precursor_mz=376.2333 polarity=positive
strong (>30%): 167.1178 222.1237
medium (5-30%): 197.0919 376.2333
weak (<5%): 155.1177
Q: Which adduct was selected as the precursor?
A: [M+H]+
Q: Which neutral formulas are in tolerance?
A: C14H30ClN9O (-0.4 ppm), C19H37NO2S2 (-1.5 ppm), C19H32ClF2N3 (+2.0 ppm), C19H29N5O3 (-2.7 ppm); 15 CHNOPSFCl formulas within 5 ppm
Q: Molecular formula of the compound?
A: C19H29N5O3
Q: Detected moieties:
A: amide; methoxy; pyrazole
Q: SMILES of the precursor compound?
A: COCCn1nc(C)c(CN(C)C(=O)c2n[nH]c3c2CC(C)OC3C)c1C
Q: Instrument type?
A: Orbitrap ID-X
Q: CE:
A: NCE 20%
